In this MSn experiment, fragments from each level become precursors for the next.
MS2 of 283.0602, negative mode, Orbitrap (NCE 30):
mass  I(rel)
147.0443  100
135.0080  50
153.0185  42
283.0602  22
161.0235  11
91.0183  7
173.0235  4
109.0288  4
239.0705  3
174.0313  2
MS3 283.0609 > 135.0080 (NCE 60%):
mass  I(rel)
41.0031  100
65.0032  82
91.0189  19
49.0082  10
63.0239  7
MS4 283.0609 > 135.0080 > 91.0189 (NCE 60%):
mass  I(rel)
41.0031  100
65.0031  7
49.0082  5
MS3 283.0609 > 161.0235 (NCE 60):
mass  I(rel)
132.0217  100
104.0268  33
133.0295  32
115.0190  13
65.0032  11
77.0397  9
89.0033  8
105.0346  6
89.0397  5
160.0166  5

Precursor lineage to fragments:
C16H11O5- -(C9H8O2)-> C7H3O3- -(CO2)-> C6H3O-
C16H11O5- -(C7H6O2)-> C9H5O3-
Q: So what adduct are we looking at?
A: [M-H]-
Q: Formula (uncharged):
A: C16H12O5
Q: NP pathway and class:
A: Shikimates and Phenylpropanoids > Flavonoids > Aurones
Q: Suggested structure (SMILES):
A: O=C1C(=Cc2ccc(O)c(O)c2)COc2cc(O)ccc21
Q: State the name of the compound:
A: Sappanone a
